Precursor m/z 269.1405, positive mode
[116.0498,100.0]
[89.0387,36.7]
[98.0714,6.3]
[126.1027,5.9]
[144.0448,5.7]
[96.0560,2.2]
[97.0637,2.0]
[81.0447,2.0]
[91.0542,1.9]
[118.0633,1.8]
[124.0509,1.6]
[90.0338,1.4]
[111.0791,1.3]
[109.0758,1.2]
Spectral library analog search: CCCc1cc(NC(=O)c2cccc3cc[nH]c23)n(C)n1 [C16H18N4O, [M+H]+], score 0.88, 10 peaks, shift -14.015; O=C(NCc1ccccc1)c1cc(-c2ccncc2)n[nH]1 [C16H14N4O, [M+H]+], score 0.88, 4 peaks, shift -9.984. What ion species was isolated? [M+H]+. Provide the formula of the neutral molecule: C15H16N4O. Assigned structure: CCc1[nH]nc(NC(=O)c2cccc3cc[nH]c23)c1C. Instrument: Bruker timsTOF Pro 2. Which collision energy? 60 eV. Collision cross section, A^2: 164.9.
